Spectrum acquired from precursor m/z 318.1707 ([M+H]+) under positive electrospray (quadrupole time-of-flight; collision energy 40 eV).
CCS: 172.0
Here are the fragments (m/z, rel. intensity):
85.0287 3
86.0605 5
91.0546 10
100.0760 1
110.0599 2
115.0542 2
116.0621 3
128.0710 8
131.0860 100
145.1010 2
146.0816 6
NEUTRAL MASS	317.1627
DIAGNOSTIC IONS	91.0546 = benzyl/tropylium
FORMULA	C18H23NO4
SMILES	O=C(O)CC1CN(C(=O)CC2CCCc3ccccc32)CCO1
NAME	2-{4-[2-(1,2,3,4-tetrahydronaphthalen-1-yl)acetyl]morpholin-2-yl}acetic acid
